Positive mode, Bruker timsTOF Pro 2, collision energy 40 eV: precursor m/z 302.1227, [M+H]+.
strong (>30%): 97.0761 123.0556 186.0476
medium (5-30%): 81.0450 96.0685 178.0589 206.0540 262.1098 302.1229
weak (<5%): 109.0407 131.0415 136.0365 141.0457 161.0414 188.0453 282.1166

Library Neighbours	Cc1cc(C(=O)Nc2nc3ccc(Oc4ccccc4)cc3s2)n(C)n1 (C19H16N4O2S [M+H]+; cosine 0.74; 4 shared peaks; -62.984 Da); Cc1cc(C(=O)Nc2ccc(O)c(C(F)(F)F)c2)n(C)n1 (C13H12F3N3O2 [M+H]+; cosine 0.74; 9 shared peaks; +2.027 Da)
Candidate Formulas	C7H20FN7OS2 (-0.2 ppm), C12H14F3N5O (+1.3 ppm), C14H20FNO3S (+2.1 ppm), C12H17F2N5S (-6.1 ppm); 33 CHNOPSFCl formulas within 10 ppm
Formula	C12H14F3N5O
Groups	amide, pyrazole, trifluoromethyl
Smiles	Cc1cc(C(=O)Nc2c(C)c(C(F)(F)F)nn2C)n(C)n1
